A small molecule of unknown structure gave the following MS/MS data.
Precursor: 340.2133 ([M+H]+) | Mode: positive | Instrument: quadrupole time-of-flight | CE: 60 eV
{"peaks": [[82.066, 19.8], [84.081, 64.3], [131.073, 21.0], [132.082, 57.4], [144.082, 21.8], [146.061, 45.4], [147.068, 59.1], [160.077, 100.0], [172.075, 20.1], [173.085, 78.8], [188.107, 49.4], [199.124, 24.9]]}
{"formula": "C19H25N5O", "smiles": "C1CCc2ccc(C)cc2N1C(=O)c1nnn(C2CCNCC2)c1C", "name": "7-methyl-1-[5-methyl-1-(piperidin-4-yl)-1H-1,2,3-triazole-4-carbonyl]-1,2,3,4-tetrahydroquinoline"}
